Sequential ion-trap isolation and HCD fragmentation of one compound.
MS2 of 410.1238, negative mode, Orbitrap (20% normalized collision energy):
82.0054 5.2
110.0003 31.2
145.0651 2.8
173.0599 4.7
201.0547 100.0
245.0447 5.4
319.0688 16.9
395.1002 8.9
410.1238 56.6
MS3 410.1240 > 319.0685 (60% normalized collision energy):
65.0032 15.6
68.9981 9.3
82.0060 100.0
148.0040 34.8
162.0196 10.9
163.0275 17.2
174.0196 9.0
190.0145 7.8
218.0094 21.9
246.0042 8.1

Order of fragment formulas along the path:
C22H20NO7- -(C7H7)-> C15H13NO7-
Identify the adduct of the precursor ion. [M-H]-
MolecularFormula: C22H21NO7
Predicted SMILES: N(C(=O)c1cc(=O)c(OCc2ccccc2)co1)c1cc(OC)c(OC)c(OC)c1
